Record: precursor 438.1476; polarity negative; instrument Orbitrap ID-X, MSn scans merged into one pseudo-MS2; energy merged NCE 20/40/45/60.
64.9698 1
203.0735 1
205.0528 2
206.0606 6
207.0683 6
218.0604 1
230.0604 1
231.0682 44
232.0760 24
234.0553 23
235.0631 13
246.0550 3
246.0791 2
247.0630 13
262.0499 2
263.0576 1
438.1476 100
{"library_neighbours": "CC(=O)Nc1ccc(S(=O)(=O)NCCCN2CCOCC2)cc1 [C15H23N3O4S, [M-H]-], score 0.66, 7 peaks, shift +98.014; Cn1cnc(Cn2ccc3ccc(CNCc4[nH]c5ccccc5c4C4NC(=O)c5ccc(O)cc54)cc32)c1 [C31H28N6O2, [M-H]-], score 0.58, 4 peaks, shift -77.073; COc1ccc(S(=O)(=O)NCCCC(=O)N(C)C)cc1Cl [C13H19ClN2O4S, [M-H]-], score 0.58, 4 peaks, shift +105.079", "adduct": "[M-H]-", "neutral_mass": "439.1566", "formula": "C23H25N3O4S", "precursor_ion": "C23H24N3O4S-", "smiles": "O=c1[nH]c2c(c3ccccc13)Cc1cc(S(=O)(=O)NCCCN3CCOCC3)ccc1-2"}
